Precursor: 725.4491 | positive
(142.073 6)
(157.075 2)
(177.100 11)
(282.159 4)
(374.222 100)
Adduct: [2M+Na]+
Formula: C22H29N3O
Fragments: 282.159 C17H20N3O+; 177.100 C8H14N2NaO+
Smiles: CC(c1ccccn1)N(CC(=O)N1CCCCCC1)Cc1ccccc1
Name: 1-(azepan-1-yl)-2-{benzyl[1-(pyridin-2-yl)ethyl]amino}ethan-1-one
Instrument: Bruker timsTOF Pro 2
Collision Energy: 60 eV
Ccs: 260.6
